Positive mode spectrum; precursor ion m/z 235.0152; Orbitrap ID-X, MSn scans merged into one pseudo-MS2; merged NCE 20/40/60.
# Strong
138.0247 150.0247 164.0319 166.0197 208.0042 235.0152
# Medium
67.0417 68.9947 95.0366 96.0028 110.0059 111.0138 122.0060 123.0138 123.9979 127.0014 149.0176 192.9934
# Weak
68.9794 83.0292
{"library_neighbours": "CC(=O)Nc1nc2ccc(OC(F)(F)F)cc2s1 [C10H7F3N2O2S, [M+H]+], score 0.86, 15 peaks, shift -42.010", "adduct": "[M+H]+", "formula": "C8H5F3N2OS", "fragments": "166.0197 C7H6N2OS+, 150.0247 C7H6N2S+, 138.0247 C6H6N2S+, 123.0138 C6H5NS+, 68.9947 CF3+", "class": "Benzothiazoles", "smiles": "Nc1nc2ccc(OC(F)(F)F)cc2s1", "name": "riluzole"}
